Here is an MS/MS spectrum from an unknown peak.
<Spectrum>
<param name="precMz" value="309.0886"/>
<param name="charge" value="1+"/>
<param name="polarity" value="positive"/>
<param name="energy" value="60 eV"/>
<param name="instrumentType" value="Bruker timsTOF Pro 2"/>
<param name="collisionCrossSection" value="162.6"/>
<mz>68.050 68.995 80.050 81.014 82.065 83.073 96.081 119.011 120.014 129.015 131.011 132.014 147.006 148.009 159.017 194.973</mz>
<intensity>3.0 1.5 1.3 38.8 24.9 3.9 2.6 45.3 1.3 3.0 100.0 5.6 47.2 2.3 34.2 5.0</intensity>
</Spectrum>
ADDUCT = [M+H]+
FORMULA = C12H15F3N2O2S
SMILES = CNCC1CCN(S(=O)(=O)c2ccc(F)c(F)c2F)C1
NAME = methyl({[1-(2,3,4-trifluorobenzenesulfonyl)pyrrolidin-3-yl]methyl})amine
